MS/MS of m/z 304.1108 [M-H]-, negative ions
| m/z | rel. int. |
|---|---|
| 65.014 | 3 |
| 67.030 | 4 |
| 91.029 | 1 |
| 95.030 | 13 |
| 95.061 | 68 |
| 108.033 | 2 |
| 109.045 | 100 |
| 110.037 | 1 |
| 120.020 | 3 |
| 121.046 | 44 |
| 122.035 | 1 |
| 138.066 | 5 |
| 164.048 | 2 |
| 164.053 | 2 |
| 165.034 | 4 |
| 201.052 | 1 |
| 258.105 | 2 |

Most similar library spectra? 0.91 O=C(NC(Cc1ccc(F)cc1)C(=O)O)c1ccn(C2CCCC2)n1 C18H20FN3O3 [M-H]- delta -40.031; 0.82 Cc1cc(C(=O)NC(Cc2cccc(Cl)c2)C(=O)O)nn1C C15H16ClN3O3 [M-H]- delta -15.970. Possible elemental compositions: C16H20NO3P (0.0 ppm), C15H16FN3O3 (+1.7 ppm), C14H21ClFNO3 (-4.3 ppm), C23H15N (-7.8 ppm), C8H19N9S2 (-7.9 ppm); 41 CHNOPSFCl formulas within 10 ppm. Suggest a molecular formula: C15H16FN3O3. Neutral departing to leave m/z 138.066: C9H7FO2. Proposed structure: CCn1cc(C(=O)NC(Cc2ccc(F)cc2)C(=O)O)cn1. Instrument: Bruker timsTOF Pro 2. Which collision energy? 40 eV. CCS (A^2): 174.2.
